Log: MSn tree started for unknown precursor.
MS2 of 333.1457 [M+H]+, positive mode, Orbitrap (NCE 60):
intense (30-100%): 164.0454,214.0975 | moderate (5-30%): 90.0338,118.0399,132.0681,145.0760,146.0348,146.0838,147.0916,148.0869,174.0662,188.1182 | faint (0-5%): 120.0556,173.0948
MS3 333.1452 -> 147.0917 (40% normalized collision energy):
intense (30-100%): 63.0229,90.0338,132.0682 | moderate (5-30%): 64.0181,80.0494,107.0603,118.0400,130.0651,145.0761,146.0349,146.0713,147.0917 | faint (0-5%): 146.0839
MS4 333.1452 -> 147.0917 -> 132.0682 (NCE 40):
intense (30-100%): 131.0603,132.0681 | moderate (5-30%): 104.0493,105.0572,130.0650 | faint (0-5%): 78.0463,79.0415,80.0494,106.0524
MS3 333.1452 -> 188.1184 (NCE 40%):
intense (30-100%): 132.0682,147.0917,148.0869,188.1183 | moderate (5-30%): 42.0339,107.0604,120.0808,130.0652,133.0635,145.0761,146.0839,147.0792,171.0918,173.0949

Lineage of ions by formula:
C18H17N6O+ -(C7H3N3O)-> C11H14N3+
Formula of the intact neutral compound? C18H16N6O. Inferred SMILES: Cc1cc(C)n(-c2ccc(NC(=O)c3[nH]nc4ncccc34)cc2)n1.
